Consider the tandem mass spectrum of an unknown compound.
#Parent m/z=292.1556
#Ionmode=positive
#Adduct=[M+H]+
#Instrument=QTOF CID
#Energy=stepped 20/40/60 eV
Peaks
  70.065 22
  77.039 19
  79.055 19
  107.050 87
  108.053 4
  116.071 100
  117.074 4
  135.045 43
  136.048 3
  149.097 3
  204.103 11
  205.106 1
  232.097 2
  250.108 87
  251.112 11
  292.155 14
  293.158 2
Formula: C16H21NO4
Smiles: CC(C)Oc1ccccc1CC(=O)N1CCCC1C(=O)O
